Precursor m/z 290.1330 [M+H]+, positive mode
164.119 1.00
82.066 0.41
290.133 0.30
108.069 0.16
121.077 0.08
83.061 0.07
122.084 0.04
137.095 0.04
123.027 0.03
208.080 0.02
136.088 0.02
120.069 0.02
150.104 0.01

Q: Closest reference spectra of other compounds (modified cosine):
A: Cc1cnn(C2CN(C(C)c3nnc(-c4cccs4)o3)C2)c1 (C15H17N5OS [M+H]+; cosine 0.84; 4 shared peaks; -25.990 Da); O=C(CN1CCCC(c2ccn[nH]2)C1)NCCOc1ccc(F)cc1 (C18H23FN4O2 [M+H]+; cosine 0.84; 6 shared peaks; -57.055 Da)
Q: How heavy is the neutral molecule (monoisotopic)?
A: 289.1249
Q: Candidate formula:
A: C15H19N3OS
Q: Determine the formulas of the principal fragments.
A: 164.119 C9H14N3+, 121.077 C7H9N2+, 108.069 C6H8N2+, 83.061 C4H7N2+, 82.066 C5H8N+
Q: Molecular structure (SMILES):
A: c1ccc(S(=O)CCN2CC(n3cc(C)cn3)C2)cc1
Q: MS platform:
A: Bruker timsTOF Pro 2
Q: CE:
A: 20 eV
Q: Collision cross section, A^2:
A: 167.3
